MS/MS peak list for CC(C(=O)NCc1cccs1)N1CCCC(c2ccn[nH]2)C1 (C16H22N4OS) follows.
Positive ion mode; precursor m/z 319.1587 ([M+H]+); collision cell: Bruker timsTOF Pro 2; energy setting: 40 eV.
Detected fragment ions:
81.045 3 C4H5N2+
96.081 8 C6H10N+
97.011 6 C5H5S+
121.077 4 C7H9N2+
135.092 11 C8H11N2+
178.134 100 C10H16N3+
